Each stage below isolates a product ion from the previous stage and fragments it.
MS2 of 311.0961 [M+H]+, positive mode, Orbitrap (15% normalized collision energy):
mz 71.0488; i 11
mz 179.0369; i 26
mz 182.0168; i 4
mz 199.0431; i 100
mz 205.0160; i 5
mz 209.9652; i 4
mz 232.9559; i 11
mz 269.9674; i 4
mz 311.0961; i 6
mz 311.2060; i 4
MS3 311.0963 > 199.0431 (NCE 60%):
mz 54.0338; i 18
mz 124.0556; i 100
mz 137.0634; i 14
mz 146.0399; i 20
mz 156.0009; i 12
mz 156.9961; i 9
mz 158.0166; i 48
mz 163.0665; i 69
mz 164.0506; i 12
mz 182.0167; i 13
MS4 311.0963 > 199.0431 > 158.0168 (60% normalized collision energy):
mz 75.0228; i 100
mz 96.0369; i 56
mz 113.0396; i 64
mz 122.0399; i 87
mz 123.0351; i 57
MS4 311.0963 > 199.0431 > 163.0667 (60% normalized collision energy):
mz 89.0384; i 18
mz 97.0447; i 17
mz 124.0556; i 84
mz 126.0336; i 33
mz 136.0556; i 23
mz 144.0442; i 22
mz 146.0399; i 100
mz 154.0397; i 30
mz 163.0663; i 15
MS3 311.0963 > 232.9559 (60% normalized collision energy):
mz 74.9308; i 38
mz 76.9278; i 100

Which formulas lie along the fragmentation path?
C15H17ClFN2O2+ -(C6H8O2)-> C9H9ClFN2+ -(C2H3N)-> C7H6ClFN+
C15H17ClFN2O2+ -(C6H8O2)-> C9H9ClFN2+ -(ClH)-> C9H8FN2+
formula: C15H16ClFN2O2
smiles: c1(Cl)cccc(F)c1CCc1noc(CC2CCCO2)n1
